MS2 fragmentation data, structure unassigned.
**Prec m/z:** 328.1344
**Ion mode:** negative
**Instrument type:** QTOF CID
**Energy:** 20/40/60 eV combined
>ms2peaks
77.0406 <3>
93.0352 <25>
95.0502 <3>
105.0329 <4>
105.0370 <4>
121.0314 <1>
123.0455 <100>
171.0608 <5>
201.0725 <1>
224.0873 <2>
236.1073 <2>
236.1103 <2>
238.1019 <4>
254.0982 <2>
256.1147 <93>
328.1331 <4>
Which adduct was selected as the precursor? [M-H]-
Molecular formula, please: C19H20FNO3
Compound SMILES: C1CC1(NC(=O)C(C)Oc1cccc(CO)c1)c1ccc(F)cc1
